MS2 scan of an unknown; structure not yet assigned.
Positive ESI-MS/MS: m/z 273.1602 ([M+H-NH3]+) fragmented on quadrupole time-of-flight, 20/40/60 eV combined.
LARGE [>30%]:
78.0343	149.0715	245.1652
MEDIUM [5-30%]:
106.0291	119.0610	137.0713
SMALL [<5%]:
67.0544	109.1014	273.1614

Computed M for [M+H-NH3]+: 273.1602 + 16.0193 = 289.1795
Exam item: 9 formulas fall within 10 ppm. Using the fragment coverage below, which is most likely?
C16H23N3O2 +1.5 ppm, 100%
C13H24FN3O3 -2.4 ppm, 47%
C11H24ClN7 +4.5 ppm, 68%
C9H20FN9O +6.9 ppm, 71%
Best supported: C16H23N3O2, mass error +1.5 ppm, RDBE 7.
Peak-by-peak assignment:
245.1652 C15H21N2O+, loss of carbon monoxide (CO)
149.0715 C8H9N2O+, loss of C8H12O
137.0713 C7H9N2O+, loss of C9H12O
106.0291 C6H4NO+, loss of C10H17NO
78.0343 C5H4N+, loss of C11H17NO2
The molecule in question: 2-[N-(2-cyclohexylethyl)-1-(pyridin-2-yl)formamido]acetamide (C16H23N3O2), SMILES NC(=O)CN(CCC1CCCCC1)C(=O)c1ccccn1.
